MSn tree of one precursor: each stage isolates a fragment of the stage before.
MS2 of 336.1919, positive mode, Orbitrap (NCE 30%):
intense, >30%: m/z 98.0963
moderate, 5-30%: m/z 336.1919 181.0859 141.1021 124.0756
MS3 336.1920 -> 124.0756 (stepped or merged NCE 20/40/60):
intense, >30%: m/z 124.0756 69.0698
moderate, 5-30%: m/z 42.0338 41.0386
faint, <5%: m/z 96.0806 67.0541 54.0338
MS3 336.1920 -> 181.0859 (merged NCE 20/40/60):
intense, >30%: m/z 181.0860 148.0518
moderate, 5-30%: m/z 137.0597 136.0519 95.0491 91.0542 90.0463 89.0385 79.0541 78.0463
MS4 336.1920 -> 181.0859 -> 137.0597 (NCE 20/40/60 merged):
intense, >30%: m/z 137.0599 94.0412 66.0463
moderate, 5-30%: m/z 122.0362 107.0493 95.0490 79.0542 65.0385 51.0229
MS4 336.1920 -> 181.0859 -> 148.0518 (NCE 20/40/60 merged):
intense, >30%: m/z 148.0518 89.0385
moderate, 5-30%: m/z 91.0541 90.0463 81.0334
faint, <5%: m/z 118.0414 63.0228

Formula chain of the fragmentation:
C17H26N3O4+ -(C10H16N2O3)-> C7H10NO+
adduct: [M+H]+
formula: C17H25N3O4
name: 2-(1-piperidinyl)-N'-(3,4,5-trimethoxybenzylidene)acetohydrazide
smiles: COc1cc(C=NNC(=O)CN2CCCCC2)cc(OC)c1OC
